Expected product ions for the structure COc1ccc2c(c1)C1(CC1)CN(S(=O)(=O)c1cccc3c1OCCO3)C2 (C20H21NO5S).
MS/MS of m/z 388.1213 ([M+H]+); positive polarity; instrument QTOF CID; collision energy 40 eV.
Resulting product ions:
107.014 : 37
115.055 : 7
128.063 : 9
130.078 : 5
131.050 : 5
135.045 : 54
141.071 : 16
142.078 : 10
143.086 : 8
145.065 : 12
158.073 : 100
160.077 : 28
161.085 : 14
173.097 : 64
188.108 : 26
199.007 : 32
